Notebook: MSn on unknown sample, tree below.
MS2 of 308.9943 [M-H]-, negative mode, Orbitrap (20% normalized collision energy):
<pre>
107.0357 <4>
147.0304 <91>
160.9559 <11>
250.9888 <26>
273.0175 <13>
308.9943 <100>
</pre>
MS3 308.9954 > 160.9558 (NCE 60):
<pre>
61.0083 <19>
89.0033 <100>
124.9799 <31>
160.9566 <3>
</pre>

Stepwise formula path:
C12H7Cl2N4O2- -(C6H4N4O)-> C6H3Cl2O-
Formula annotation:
C12H8Cl2N4O2
SMILES:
N#Cc1cn[nH]c1NC(=O)COc1ccc(Cl)cc1Cl
Exam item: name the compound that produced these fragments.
N-(4-cyano-1H-pyrazol-5-yl)-2-(2,4-dichlorophenoxy)acetamide
